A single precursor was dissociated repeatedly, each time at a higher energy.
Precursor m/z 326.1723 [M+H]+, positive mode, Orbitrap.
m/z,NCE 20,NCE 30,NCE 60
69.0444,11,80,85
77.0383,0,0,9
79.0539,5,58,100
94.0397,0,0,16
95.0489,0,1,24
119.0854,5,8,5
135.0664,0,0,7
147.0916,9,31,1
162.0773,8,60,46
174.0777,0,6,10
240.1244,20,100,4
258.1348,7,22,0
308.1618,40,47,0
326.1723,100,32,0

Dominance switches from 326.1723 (C16H20N7O+) to 79.0539 (C6H7+) across the collision energy range.
1. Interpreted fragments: 308.1618 C16H18N7+, 258.1348 C13H16N5O+, 240.1244 C13H14N5+, 162.0773 C7H8N5+, 147.0916 C9H11N2+, 95.0489 C6H7O+, 94.0397 C4H4N3+, 79.0539 C6H7+
2. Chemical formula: C16H19N7O
3. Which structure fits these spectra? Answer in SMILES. OC1CC(Cn2cccn2)CC1Nc1nccc(-n2ccnc2)n1
4. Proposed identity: rac-(1R,2R)-2-{[4-(1H-imidazol-1-yl)pyrimidin-2-yl]amino}-4-[(1H-pyrazol-1-yl)methyl]cyclopentan-1-ol
